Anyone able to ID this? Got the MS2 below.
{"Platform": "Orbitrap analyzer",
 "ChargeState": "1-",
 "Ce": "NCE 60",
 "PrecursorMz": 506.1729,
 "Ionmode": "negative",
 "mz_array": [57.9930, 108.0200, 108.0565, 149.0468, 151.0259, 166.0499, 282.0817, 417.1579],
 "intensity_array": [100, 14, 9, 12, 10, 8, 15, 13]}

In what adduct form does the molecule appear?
[M-H]-
What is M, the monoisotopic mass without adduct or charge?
507.1801
The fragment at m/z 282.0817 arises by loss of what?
C9H12N4O3
Which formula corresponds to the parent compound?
C23H25N9O3S
Functional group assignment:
amide, aniline nitrogen, pyridine, morpholine, thiophene, pyrimidine
Any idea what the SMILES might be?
n1c(-c2ccc(NC)nc2)nc(N2CCOCC2)c2sc(CN(C)c3ncc(C(=O)NO)cn3)cc12
